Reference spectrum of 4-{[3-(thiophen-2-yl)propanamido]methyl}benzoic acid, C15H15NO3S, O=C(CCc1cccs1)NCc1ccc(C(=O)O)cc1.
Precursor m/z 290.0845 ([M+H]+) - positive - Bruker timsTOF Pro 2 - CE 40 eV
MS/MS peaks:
Tall (>30%): m/z 135.0446 [C8H7O2+] 107.0497 [C7H7O+] 97.0112 [C5H5S+]
Medium (5-30%): m/z 77.0392 [C6H5+]
Short (<5%): m/z 134.0603 [C8H8NO+] 111.0267 [C6H7S+] 89.0395 [C7H5+] 79.0548 [C6H7+]
